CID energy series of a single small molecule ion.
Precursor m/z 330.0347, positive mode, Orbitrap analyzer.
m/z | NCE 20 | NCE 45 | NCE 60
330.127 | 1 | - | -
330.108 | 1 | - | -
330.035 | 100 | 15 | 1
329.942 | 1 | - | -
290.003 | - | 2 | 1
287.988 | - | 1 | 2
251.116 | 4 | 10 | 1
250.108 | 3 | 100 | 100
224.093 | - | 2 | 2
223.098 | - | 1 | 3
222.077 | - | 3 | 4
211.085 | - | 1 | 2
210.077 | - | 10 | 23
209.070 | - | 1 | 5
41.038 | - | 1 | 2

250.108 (C14H12N5+) becomes the base peak at high energy, while 330.035 (C14H13BrN5+) holds that role at low energy.
adduct	[M+H]+
fragments	251.116 C14H13N5+, 250.108 C14H12N5+, 210.077 C11H8N5+
formula	C14H12BrN5
smiles	Brc1ccccc1Nc1ncnc2c1ncn2C1CC1
